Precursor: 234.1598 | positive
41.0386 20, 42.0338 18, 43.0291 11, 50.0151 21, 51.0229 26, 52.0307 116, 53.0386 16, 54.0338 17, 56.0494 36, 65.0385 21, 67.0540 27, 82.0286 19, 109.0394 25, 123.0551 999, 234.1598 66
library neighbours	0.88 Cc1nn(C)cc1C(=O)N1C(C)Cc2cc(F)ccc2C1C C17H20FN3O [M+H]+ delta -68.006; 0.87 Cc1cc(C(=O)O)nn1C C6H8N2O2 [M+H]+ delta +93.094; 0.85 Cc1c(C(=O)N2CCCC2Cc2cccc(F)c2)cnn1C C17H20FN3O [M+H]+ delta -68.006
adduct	[M+H-H2O]+
neutral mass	251.1634
candidate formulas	C13H21N3O2 (-1.1 ppm), C8H22ClN7 (+2.3 ppm)
formula	C13H21N3O2
precursor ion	C13H20N3O+
smiles	Cc1c(C(=O)N2CCCC(C)(O)CC2)cnn1C
instrument	Orbitrap ID-X, MSn scans merged into one pseudo-MS2
collision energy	stepped or merged NCE 20/30/40/60
